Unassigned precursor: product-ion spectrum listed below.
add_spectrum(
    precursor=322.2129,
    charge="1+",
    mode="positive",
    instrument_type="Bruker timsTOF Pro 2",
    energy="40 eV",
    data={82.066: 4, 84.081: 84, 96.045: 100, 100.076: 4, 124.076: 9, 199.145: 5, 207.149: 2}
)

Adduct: [M+H]+
Neutral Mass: 321.2052
Precursor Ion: C17H28N3O3+
Fragments: 199.145 C10H19N2O2+, 124.076 C7H10NO+, 100.076 C5H10NO+, 96.045 C5H6NO+, 84.081 C5H10N+, 82.066 C5H8N+
Diagnostic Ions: 100.076 = methylene-morpholinium, 84.081 = tetrahydropyridinium (piperidine type)
Formula: C17H27N3O3
Rdbe: 6
Groups: amide, tertiary amine, piperidine, morpholine
Smiles: CCc1noc(C)c1CN1CCCCC1C(=O)N1CCOCC1
